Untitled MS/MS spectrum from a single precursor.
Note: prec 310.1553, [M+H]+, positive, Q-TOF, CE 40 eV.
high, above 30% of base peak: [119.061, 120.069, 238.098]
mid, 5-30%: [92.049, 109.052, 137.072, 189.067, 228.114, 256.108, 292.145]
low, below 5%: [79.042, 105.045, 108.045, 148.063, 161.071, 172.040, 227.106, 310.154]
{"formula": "C18H19N3O2", "smiles": "O=C(Nc1ccc(OCC2CC2)cc1)c1ccnc(C2CC2)n1"}
